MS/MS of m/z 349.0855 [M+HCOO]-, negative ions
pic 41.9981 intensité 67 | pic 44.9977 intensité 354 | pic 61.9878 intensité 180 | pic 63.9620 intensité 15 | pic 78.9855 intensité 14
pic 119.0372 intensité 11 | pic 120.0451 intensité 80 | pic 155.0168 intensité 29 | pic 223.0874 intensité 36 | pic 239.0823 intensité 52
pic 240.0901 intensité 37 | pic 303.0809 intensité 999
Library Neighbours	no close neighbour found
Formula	C15H16N2O3S
Neutral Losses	CH2O2 (formic acid from the adduct) to 303.0809
Smiles	CS(=O)(=O)c1ccc(NCc2ccc(C(N)=O)cc2)cc1
Instrument	Orbitrap ID-X
Collision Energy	merged NCE 15/20/60
